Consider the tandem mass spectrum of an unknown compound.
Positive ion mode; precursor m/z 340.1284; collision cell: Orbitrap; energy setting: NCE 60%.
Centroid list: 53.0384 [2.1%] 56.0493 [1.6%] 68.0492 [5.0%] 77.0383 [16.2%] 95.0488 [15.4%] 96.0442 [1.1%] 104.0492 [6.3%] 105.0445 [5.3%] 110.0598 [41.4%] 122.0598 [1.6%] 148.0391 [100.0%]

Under [M+H]+, neutral M equals 340.1284 - 1.0073 = 339.1211 Da.
Of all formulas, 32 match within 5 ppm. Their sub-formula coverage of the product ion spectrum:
C13H18ClN7O2 +0.2 ppm, 100%
C12H18N7O3P +0.7 ppm, 100%
C11H14FN9O3 +2.2 ppm, 100%
C18H17N3O4 -2.3 ppm, 100%
Parsimony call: C18H17N3O4 (-2.3 ppm, RDBE 12) beats C13H18ClN7O2, which covers the fragments equally but needs more heteroatom kinds.
Going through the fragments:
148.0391 C8H6NO2+, loss of C10H12N2O2
110.0598 C6H8NO+, loss of C12H10N2O3
104.0492 C7H6N+, loss of C11H12N2O4
77.0383 C6H5+, loss of C12H13N3O4; phenyl
68.0492 C4H6N+, loss of C14H12N2O4
Confirmed: Cc1cc(OC2CN(C(=O)Cn3c(=O)oc4ccccc43)C2)ccn1 (C18H17N3O4).
